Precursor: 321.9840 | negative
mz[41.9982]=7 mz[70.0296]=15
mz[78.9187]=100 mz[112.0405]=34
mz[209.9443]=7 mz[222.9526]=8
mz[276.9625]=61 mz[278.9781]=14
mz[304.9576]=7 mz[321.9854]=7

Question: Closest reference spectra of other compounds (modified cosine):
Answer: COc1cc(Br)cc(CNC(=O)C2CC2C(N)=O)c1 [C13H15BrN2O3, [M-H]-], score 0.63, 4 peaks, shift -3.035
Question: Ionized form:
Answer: [M-H]-
Question: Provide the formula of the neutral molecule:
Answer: C12H10BrN3O3
Question: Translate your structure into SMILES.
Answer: c1nc2c(cc1Br)CN(C1CCC(=O)NC1=O)C2=O
Question: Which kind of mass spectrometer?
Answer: Orbitrap ID-X
Question: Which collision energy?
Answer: 45% (normalized)
